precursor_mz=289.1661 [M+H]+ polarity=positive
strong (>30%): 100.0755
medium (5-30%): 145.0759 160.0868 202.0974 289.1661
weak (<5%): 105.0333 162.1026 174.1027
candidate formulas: C15H20N4O2 (+0.7 ppm), C10H23F3N4S (-2.5 ppm), C12H21FN4O3 (-3.3 ppm), C10H21ClN8 (+3.7 ppm); 8 CHNOPSFCl formulas within 5 ppm
formula: C15H20N4O2
smiles: Cn1c(CNC(=O)CN2CCOCC2)nc2ccccc21
instrument: Orbitrap ID-X
collision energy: NCE 30%
